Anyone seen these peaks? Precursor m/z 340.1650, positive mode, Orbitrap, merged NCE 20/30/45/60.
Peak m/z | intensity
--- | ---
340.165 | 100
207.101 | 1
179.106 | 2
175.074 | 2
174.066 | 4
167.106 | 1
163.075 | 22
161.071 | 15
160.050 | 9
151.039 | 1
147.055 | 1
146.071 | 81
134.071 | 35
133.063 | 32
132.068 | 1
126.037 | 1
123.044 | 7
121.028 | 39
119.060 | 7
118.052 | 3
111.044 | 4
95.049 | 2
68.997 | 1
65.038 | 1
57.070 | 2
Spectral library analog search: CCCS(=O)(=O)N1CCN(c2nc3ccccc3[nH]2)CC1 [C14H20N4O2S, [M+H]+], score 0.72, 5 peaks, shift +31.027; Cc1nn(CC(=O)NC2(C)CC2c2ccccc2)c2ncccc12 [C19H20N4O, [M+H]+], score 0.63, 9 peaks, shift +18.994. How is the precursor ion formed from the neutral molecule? [M+H]+. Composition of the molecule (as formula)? C19H21N3O3. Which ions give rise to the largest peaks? 163.075 C10H11O2+, 146.071 C8H8N3+, 134.071 C7H8N3+, 133.063 C7H7N3+, 121.028 C7H5O2+. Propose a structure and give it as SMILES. CCCCOc1cccc(OCC(=O)Nc2nc3ccccc3[nH]2)c1.
